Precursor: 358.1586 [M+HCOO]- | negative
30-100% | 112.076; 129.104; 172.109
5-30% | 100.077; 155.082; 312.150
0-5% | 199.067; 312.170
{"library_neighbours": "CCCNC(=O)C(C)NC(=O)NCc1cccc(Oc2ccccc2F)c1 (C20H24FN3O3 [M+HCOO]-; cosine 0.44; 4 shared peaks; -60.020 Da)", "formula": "C15H21F2N3O2", "fragments": "172.109 C7H14N3O2-; 155.082 C7H11N2O2-; 129.104 C6H13N2O-; 112.076 C6H10NO-; 100.077 C5H10NO-", "groups": "amide; urea; benzene ring; aryl fluoride", "smiles": "C(=O)(CCNC(=O)NCCc1cccc(F)c1F)NC(C)C", "instrument": "Bruker timsTOF Pro 2", "collision_energy": "20/40/60 eV combined", "ccs": "181.1"}
